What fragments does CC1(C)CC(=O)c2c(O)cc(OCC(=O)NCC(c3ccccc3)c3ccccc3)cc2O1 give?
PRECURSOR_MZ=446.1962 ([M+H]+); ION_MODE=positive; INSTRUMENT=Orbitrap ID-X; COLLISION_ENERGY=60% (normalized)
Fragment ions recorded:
Ion m/z	Relative intensity	Ion
166.0775	100	C13H10+
181.1010	83	C14H13+
103.0540	81	C8H7+
167.0853	63	C13H11+
153.0180	58	C7H5O4+
209.0807	46	C11H13O4+
165.0697	42	C13H9+
120.0805	36	C8H10N+
91.0540	22	C7H7+
179.0854	22	C14H11+
221.0806	13	C12H13O4+
165.0180	12	C8H5O4+
153.0699	11
115.0540	10	C9H7+
83.0490	8	C5H7O+
171.0285	7
191.0699	7	C11H11O3+
132.0803	7	C9H10N+
178.0775	6	C14H10+
193.1010	6
